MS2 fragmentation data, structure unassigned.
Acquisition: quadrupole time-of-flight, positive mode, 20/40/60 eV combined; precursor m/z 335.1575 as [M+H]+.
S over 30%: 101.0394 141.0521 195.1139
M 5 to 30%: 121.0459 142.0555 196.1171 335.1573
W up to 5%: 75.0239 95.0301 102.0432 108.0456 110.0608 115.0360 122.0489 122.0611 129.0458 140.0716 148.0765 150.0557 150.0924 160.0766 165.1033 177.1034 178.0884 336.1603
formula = C18H20F2N2O2
smiles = COc1ccc(C2OCCC2NC(C)c2ccc(F)cc2F)cn1
